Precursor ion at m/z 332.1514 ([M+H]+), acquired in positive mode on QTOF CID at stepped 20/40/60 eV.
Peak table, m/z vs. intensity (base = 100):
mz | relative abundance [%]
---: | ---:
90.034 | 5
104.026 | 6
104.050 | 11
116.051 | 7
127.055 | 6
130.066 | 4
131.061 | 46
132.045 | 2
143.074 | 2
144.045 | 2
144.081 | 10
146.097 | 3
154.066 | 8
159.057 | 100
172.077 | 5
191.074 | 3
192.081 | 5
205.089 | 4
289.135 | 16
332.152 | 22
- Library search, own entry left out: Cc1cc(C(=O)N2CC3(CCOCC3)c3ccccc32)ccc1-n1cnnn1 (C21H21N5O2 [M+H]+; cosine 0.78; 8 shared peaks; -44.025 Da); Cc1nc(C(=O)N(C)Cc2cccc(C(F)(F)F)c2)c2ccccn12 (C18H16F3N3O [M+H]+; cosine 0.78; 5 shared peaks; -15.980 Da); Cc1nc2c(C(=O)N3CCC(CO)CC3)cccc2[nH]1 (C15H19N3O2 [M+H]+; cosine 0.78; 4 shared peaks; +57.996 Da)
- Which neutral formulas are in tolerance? C10H26ClN5O3S (-1.1 ppm), C19H17N5O (+2.5 ppm), C11H21F4N5S (-3.8 ppm), C9H23FN5O5P (+6.2 ppm), C11H24F2N3O4P (-9.4 ppm); 43 CHNOPSFCl formulas within 10 ppm
- What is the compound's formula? C19H17N5O
- Give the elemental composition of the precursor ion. C19H18N5O+
- Deduced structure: Cc1nnnn1-c1ccc(C(=O)N2CC3(CC3)c3ccccc32)cc1
